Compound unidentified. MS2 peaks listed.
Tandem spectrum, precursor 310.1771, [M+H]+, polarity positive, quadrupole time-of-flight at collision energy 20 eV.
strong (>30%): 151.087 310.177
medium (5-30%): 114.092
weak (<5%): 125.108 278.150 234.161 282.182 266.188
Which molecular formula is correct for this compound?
C15H23N3O4
Molecular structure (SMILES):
COCC1(C(=O)O)CCCN1C(=O)c1cn(C)nc1C(C)C
